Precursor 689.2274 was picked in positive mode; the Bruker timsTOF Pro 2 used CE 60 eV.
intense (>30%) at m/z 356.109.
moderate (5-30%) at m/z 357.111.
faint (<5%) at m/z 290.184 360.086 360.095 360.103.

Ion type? [2M+Na]+. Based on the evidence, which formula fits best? C15H18F3NO4.
